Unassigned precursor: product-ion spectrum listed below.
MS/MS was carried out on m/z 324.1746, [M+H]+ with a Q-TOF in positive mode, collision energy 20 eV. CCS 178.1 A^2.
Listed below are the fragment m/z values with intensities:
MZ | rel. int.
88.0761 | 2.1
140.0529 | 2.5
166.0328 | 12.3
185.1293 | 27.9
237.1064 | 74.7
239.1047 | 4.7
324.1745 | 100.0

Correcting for [M+H]+, the parent compound comes out at 324.1746 - 1.0073 = 323.1673 Da.
Accurate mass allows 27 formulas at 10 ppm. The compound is C16H25N3O2S (+1.8 ppm, 6 rings plus double bonds).
Main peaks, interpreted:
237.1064 C12H17N2OS+, loss of morpholine (C4H9NO)
185.1293 C9H17N2O2+, loss of C7H9NS
166.0328 C8H8NOS+, loss of C8H18N2O
Note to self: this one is CC(C)(CNC(=O)N1CCc2sccc2C1)N1CCOCC1, C16H25N3O2S.
